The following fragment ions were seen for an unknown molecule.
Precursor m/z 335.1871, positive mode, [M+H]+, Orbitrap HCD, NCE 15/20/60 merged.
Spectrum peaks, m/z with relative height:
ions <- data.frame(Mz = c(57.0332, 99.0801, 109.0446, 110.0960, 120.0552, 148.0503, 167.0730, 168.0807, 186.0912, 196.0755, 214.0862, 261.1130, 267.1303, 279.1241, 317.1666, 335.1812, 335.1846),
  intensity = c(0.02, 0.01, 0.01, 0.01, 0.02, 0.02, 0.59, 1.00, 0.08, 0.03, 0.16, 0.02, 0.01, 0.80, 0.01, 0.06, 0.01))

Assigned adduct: [M+H]+. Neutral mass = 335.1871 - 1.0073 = 334.1798 Da.
Candidates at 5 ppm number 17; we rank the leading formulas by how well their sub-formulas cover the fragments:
C10H20F2N10O +2.6 ppm, 92%
C20H22N4O +1.4 ppm, 91%
C17H23FN4O2 -2.0 ppm, 67%
Parsimony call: C20H22N4O (+1.4 ppm, RDBE 12) beats C10H20F2N10O, which covers the fragments equally but needs more heteroatom kinds.
Fragment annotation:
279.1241 C16H15N4O+, loss of butene (C4H8)
196.0755 C13H10NO+, loss of C7H13N3
168.0807 C12H10N+, loss of C8H13N3O
167.0730 C12H9N+, loss of C8H14N3O
Correct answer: CC(C)(C)n1nccc1NC(=O)c1nc2ccccc2cc1C1CC1 with formula C20H22N4O
